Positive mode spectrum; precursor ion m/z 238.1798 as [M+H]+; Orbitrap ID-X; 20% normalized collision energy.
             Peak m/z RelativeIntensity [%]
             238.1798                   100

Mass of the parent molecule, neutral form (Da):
237.1729
State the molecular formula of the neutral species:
C14H23NO2
Degree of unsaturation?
4
